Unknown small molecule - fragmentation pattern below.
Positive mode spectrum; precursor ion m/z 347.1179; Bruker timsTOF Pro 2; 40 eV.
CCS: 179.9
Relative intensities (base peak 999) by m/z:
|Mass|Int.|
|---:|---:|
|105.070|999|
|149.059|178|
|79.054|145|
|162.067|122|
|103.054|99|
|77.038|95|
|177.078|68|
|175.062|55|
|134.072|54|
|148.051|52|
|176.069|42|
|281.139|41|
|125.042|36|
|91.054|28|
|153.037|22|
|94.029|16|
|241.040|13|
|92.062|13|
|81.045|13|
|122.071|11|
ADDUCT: [M+H]+
PRECURSOR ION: C16H19N4O3S+
FORMULA: C16H18N4O3S
GROUPS: sulfonamide; benzene ring; furan
SMILES: Cc1ccc(C)c(S(=O)(=O)NCCc2nnc(-c3ccco3)[nH]2)c1
